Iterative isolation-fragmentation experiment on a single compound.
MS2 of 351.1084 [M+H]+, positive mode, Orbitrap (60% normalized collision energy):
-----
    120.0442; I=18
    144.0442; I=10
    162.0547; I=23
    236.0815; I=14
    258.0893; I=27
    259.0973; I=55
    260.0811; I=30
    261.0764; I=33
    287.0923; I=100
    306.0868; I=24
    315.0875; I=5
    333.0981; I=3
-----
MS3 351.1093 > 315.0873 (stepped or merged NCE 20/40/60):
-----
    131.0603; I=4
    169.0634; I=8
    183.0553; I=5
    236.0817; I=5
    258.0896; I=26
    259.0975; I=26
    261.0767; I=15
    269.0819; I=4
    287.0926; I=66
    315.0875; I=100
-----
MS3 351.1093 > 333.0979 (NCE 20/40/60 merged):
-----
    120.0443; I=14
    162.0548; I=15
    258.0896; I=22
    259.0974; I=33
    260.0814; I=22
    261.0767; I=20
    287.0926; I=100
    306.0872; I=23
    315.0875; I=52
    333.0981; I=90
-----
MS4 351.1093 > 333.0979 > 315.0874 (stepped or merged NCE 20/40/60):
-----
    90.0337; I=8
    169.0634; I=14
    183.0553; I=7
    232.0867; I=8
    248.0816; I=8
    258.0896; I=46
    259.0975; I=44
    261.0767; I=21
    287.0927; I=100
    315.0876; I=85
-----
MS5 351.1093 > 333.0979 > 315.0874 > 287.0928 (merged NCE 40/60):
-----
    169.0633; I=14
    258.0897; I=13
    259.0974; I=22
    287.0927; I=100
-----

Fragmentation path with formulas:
C18H15N4O4+ -(H4O2)-> C18H11N4O2+
C18H15N4O4+ -(H2O)-> C18H13N4O3+ -(H2O)-> C18H11N4O2+ -(CO)-> C17H11N4O+
Formula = C18H14N4O4
Smiles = O=C(O)c1cccc(Nc2nccc(Nc3ccccc3C(=O)O)n2)c1
Name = Bisanilinopyrimidine, 3q
